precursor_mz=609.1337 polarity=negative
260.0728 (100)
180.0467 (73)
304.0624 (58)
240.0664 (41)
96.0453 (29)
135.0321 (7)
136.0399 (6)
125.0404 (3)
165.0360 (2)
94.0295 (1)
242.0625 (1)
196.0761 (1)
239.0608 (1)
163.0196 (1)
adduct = [2M-H]-
formula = C15H12FNO5
fragments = 304.0624 C15H11FNO5-, 260.0728 C14H11FNO3-, 240.0664 C14H10NO3-, 180.0467 C9H7FNO2-, 96.0453 C5H6NO-
groups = carboxylic acid; amide; benzene ring; furan; aryl fluoride
smiles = c12cccc(F)c1OC(C(=O)NCc1ccc(C(=O)O)o1)C2
name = 5-{[(7-fluoro-2,3-dihydro-1-benzofuran-2-yl)formamido]methyl}furan-2-carboxylic acid
instrument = Bruker timsTOF Pro 2
collision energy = 40 eV
ccs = 238.8
